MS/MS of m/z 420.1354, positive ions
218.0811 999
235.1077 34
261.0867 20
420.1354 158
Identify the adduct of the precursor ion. [M+H]+. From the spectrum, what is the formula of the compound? C20H19F2N3O5. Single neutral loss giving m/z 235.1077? C8H5F2NO2. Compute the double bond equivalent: 12. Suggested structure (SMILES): O1CCOc2cc(N3CC(NC(=O)Nc4ccc(OC(F)F)cc4)CC3=O)ccc21. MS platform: Orbitrap ID-X. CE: 20% (normalized).
